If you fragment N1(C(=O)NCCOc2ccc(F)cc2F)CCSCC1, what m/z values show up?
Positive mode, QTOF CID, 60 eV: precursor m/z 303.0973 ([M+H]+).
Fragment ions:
strong (>30%): 104.0538 [C4H10NS+] 76.0226 [C2H6NS+]
medium (5-30%): 101.0204 [C5H3F2+] 70.0297 [C3H4NO+]
weak (<5%): 130.0333 129.0162 127.0364 [C7H5F2+] 114.0280 [C6H4F2+] 109.0459 102.0012 [C3H4NOS+] 87.0270 [C4H7S+]
